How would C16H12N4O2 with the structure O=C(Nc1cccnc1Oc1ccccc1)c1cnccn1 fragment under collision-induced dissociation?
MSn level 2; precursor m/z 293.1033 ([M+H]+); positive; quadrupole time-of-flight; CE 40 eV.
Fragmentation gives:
79.0292 999 C4H3N2+
115.0548 215
142.0656 111 C10H8N+
157.0766 186 C10H9N2+
199.0622 131 C10H7N4O+
213.0668 459 C12H9N2O2+
247.0980 144 C15H11N4+
275.0933 300 C16H11N4O+
CCS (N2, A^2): 169.0
